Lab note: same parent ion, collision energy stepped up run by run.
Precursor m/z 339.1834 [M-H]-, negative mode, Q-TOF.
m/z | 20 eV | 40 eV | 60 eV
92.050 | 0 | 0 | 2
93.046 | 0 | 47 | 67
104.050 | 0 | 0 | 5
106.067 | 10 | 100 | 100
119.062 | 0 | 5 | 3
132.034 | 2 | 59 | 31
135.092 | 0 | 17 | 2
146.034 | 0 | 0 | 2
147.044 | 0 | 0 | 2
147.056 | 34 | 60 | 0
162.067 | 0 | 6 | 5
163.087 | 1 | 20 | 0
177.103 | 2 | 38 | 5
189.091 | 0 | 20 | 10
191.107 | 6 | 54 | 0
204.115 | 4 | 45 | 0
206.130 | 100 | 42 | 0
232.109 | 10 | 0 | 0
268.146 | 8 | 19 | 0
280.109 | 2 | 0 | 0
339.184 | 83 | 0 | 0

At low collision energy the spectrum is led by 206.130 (C11H16N3O-); at high energy, 106.067 (C7H8N-) takes over.
Determine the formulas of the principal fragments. 232.109 C12H14N3O2-, 206.130 C11H16N3O-, 204.115 C11H14N3O-, 177.103 C10H13N2O-, 163.087 C9H11N2O-, 147.056 C8H7N2O-, 135.092 C8H11N2-, 132.034 C7H4N2O-. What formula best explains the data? C19H24N4O2. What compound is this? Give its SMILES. Cc1ccc(NC(=O)CN(C)C(=O)c2cccnc2NC(C)C)cc1. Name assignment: 2-(N-methyl-1-{2-[(propan-2-yl)amino]pyridin-3-yl}formamido)-N-(4-methylphenyl)acetamide.
